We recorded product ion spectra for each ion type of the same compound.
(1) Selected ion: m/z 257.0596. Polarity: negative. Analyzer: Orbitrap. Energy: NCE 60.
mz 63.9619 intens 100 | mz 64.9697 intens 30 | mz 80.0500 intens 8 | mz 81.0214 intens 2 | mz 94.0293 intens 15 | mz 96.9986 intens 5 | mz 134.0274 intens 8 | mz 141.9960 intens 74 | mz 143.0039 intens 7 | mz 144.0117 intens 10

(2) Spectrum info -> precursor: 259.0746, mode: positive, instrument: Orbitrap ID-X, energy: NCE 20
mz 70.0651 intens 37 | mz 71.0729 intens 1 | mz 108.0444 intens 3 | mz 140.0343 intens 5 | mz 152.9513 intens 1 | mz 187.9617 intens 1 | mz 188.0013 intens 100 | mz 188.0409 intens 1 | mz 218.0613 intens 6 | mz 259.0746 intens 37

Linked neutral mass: 258.0669 from 257.0596 as [M-H]-, 258.0673 from 259.0746 as [M+H]+
formula	C10H14N2O4S
fragments	from the [M+H]+ precursor, 188.0013 C6H6NO4S+; 108.0444 C6H6NO+; 70.0651 C4H8N+
smiles	Cn1cc(S(=O)(=O)N2CCCC2)cc1C(=O)O
